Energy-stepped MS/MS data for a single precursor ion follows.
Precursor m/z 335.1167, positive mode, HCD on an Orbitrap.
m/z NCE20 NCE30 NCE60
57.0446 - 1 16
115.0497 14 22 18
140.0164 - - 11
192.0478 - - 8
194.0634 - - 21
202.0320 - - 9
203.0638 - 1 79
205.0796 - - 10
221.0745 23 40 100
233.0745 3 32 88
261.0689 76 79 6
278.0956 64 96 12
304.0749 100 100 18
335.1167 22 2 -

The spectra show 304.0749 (C14H14N3O3S+) as the strongest signal at low energy, with 221.0745 (C11H13N2OS+) taking its place at high energy.
{"adduct": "[M+H]+", "fragments": "304.0749 C14H14N3O3S+, 278.0956 C13H16N3O2S+, 261.0689 C13H13N2O2S+, 233.0745 C12H13N2OS+, 221.0745 C11H13N2OS+, 205.0796 C11H13N2S+, 203.0638 C11H11N2S+, 115.0497 C4H7N2O2+", "formula": "C15H18N4O3S", "smiles": "CNC(=O)NC(=O)Cn1cnc2sc3c(c2c1=O)CCCCC3"}
